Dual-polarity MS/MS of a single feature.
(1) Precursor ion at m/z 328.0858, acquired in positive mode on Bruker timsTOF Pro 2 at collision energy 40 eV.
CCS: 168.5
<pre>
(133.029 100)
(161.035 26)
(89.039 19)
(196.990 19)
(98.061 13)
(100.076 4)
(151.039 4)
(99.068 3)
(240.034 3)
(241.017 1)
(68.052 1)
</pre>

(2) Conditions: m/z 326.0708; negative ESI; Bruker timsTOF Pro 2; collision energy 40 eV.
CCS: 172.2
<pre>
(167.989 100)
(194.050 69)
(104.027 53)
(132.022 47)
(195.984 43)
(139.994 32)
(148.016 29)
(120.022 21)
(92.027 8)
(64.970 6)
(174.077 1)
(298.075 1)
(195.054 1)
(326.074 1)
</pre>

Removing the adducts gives 327.0785 from 328.0858 as [M+H]+; 327.0781 from 326.0708 as [M-H]-.
{"formula": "C14H17NO6S", "fragments": "from the [M+H]+ precursor, 196.990 C8H5O4S+, 133.029 C8H5O2+, 100.076 C5H10NO+, 98.061 C5H8NO+, 89.039 C7H5+", "smiles": "COCC1CN(S(=O)(=O)c2ccc3c(c2)C(=O)OC3)CCO1", "name": "6-{[2-(methoxymethyl)morpholin-4-yl]sulfonyl}-1,3-dihydro-2-benzofuran-1-one"}
